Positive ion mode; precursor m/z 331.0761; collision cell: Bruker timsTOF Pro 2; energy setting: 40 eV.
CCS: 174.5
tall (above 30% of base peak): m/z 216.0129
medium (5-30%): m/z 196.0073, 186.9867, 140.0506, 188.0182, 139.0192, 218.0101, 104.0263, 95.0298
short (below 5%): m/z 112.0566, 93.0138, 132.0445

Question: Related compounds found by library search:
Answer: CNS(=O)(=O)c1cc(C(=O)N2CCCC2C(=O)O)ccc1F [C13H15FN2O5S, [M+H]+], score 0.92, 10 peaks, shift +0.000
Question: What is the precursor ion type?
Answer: [M+H]+
Question: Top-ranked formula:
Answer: C13H15FN2O5S
Question: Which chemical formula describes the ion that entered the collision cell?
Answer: C13H16FN2O5S+
Question: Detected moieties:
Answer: carboxylic acid; amide; sulfonamide; benzene ring; pyrrolidine; aryl fluoride
Question: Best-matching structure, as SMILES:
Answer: CNS(=O)(=O)c1cc(C(=O)N2CCC(C(=O)O)C2)ccc1F
